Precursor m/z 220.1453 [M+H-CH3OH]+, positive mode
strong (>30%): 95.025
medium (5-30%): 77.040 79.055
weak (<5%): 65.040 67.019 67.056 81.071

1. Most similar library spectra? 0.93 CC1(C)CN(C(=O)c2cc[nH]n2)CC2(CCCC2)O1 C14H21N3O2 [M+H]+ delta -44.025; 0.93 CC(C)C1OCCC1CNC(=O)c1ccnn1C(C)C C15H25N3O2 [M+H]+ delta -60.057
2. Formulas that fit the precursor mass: C10H22FN3O3 (-1.1 ppm), C11H26NO3P (-3.2 ppm), C13H21N3O2 (+3.4 ppm), C12H26ClNO2 (-3.9 ppm), C10H25N3O2S (-10.0 ppm); 6 CHNOPSFCl formulas within 10 ppm
3. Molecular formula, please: C13H21N3O2
4. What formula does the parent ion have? C12H18N3O+
5. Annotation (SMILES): COC1(CNC(=O)c2cc[nH]n2)CCC(C)CC1
6. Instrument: Bruker timsTOF Pro 2
7. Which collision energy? 60 eV
8. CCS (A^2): 149.8
